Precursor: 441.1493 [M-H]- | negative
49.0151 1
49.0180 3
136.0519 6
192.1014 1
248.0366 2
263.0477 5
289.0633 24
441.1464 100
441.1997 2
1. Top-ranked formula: C23H26N2O5S
2. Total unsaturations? 12
3. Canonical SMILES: COc1ccc(CC(C)NS(=O)(=O)c2cc3c4c(c2)c(C)cc(=O)n4CC3)cc1OC
4. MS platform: Orbitrap ID-X
5. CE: 20% (normalized)
